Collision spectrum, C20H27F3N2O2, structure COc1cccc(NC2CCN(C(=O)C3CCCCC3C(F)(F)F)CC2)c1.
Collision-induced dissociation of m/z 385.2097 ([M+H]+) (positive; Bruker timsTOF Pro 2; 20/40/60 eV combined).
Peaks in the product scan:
67.054	2	C5H7+
84.081	58	C5H10N+
91.054	4	C7H7+
109.046	9
111.061	22	C7H8F+
124.076	11	C7H10NO+
131.067	42	C7H9F2+
136.076	16	C8H10NO+
151.073	26	C7H10F3+
179.068	4	C8H10F3O+
188.088	4	C9H12F2NO+
242.135	8	C13H18F2NO+
262.142	48	C13H19F3NO+
385.211	100	C20H28F3N2O2+
Ion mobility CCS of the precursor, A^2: 187.1
